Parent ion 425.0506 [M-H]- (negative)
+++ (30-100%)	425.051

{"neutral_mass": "426.0579", "formula": "C21H19BrN2O3", "precursor_ion": "C21H18BrN2O3-", "rdbe": "13", "instrument": "Orbitrap ID-X", "collision_energy": "NCE 20%"}
